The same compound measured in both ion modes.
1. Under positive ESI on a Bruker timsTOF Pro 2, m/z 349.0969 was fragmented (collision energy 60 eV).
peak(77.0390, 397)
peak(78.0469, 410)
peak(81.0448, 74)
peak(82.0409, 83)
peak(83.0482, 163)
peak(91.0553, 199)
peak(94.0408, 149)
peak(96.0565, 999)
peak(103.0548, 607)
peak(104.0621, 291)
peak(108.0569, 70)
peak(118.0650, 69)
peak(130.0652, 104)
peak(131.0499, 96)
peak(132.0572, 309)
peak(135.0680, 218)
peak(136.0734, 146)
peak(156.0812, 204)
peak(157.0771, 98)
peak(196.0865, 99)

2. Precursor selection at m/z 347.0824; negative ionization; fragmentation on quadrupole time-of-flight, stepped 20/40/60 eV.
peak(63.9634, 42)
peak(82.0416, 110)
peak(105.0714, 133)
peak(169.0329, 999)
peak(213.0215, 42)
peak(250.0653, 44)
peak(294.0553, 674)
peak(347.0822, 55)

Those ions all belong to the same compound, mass 348.0896 from 349.0969 as [M+H]+; 348.0897 from 347.0824 as [M-H]-.
1. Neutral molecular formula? C15H16N4O4S
2. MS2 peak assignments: from the [M-H]- precursor, 294.0553 C12H12N3O4S-, 250.0653 C11H12N3O2S-, 169.0329 C8H9O2S-, 105.0714 C8H9-, 82.0416 C3H4N3-
3. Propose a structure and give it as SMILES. O=S(=O)(Nc1ccn(CCC#N)n1)c1ccc(CC)c(C(=O)O)c1
4. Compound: 5-{[1-(2-cyanoethyl)-1H-pyrazol-3-yl]sulfamoyl}-2-ethylbenzoic acid
